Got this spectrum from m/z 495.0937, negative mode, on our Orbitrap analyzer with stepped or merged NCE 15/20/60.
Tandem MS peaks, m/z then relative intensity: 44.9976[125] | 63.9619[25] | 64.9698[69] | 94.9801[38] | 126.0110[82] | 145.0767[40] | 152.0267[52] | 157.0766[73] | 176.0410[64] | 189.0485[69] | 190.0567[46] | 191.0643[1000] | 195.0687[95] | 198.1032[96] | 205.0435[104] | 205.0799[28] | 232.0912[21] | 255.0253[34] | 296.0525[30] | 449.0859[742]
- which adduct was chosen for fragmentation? [M+HCOO]-
- In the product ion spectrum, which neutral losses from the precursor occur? CH2O2 (formic acid from the adduct) to 449.0859
- Molecular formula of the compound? C20H23ClN4O2S2
- Structure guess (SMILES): Cc1cc(-c2c(C)sc(C)c2S(=O)(=O)N2CCN(c3cccc(Cl)c3)CC2)n[nH]1
- Name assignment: 1-(3-CHLOROPHENYL)-4-{[2,5-DIMETHYL-4-(3-METHYL-1H-PYRAZOL-5-YL)THIOPHEN-3-YL]SULFONYL}PIPERAZINE
